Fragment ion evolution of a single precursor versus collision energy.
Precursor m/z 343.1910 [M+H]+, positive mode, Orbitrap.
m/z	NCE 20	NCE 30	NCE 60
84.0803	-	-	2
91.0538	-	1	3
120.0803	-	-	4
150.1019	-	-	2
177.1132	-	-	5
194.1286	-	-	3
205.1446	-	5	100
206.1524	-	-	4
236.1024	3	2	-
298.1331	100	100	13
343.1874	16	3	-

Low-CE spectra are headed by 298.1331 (C12H20N5O2S+); high-CE spectra are headed by 205.1446 (C11H17N4+).
Question: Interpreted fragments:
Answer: 298.1331 C12H20N5O2S+, 205.1446 C11H17N4+
Question: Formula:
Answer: C14H26N6O2S
Question: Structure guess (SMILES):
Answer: CN(C)S(=O)(=O)NCCNc1nc(C)cc(N2CCCCC2)n1
